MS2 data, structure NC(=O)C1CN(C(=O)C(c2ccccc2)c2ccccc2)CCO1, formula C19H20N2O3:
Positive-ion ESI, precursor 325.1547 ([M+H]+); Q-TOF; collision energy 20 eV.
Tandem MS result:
325.155 27 C19H21N2O3+
167.086 100 C13H11+
131.082 83 C5H11N2O2+
86.060 7 C4H8NO+
CCS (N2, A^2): 173.2
